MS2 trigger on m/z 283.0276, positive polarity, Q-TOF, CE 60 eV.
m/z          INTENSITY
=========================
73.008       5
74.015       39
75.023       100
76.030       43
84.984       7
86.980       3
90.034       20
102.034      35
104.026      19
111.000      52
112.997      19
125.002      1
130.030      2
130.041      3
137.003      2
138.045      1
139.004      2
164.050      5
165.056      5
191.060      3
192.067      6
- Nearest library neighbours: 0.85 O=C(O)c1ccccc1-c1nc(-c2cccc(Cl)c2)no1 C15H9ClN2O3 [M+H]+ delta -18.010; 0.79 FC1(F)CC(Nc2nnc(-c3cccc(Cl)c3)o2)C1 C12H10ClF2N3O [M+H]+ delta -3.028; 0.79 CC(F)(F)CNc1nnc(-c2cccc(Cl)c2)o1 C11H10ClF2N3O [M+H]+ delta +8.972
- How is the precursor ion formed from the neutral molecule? [M+H-NH3]+
- Give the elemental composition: C15H10ClN3O2
- functional_groups: amide; benzene ring; aryl chloride
- Structure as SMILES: NC(=O)c1ccccc1-c1nc(-c2cccc(Cl)c2)no1
